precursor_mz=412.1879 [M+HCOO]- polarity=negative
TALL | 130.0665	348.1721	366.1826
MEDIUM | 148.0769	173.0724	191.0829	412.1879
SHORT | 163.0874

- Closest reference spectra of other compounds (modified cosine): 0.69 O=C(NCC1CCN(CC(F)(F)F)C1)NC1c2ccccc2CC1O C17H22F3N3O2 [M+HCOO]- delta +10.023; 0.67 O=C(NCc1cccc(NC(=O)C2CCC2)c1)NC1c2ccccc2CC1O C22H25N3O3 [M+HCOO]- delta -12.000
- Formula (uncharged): C21H25N3O3
- Assigned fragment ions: 366.1826 C21H24N3O3-; 348.1721 C21H22N3O2-; 191.0829 C10H11N2O2-; 173.0724 C10H9N2O-; 130.0665 C9H8N-
- Groups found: amide; alcohol; urea; benzene ring
- SMILES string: CN(C)C(=O)c1cccc(CCNC(=O)NC2c3ccccc3CC2O)c1
- Which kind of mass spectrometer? Bruker timsTOF Pro 2
- Collision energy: 20 eV
- CCS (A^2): 195.3
